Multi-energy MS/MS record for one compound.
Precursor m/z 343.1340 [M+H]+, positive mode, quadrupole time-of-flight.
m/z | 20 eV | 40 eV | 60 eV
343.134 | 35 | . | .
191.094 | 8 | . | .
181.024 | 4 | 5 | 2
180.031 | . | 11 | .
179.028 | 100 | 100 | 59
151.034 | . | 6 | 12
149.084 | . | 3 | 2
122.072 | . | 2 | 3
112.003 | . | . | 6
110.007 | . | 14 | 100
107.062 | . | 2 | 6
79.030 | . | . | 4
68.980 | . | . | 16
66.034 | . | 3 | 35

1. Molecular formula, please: C16H18N6OS
2. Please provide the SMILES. Cc1nn(C)c2sc(C(=O)N3CCN(c4ncccn4)CC3)cc12
3. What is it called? 2-(4-{1,3-dimethyl-1H-thieno[2,3-c]pyrazole-5-carbonyl}piperazin-1-yl)pyrimidine
